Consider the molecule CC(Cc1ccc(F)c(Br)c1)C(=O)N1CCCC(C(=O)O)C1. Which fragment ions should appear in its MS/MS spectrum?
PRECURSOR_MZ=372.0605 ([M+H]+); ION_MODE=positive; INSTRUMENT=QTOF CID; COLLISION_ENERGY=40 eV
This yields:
84.082, 12
112.076, 25
130.087, 28
135.059, 2
136.069, 22
186.956, 100
214.987, 12
214.992, 4
CCS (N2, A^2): 171.5
